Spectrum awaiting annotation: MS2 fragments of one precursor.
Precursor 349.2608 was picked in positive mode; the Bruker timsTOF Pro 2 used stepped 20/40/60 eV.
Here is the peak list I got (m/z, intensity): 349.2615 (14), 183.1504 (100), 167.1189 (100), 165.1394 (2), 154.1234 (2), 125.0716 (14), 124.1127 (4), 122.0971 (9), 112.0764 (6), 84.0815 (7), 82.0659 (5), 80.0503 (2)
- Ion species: [M+H]+
- Neutral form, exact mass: 348.2525
- Annotated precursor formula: C19H33N4O2+
- MS2 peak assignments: 183.1504 C10H19N2O+, 167.1189 C9H15N2O+, 125.0716 C6H9N2O+, 122.0971 C8H12N+, 84.0815 C5H10N+
- The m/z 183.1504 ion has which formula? C10H19N2O+
- Signature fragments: 84.0815 = tetrahydropyridinium (piperidine type)
- Composition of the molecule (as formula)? C19H32N4O2
- What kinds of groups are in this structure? amide, tertiary amine, urea, piperidine, pyrrolidine
- Assigned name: N3-(cyclopropylmethyl)-N1-[(1-cyclopropylpyrrolidin-3-yl)methyl]piperidine-1,3-dicarboxamide
- What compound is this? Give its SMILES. O=C(NCC1CC1)C1CCCN(C(=O)NCC2CCN(C3CC3)C2)C1
